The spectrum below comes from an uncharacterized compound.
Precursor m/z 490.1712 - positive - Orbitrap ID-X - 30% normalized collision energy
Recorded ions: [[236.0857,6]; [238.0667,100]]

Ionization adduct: [M+H]+. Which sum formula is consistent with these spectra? C26H24FN5O2S. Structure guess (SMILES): c1cc2c(ccn2-c2ccc(F)cc2)cc1C(=O)N1CC(N2CCN(C(=O)c3nccs3)CC2)C1.
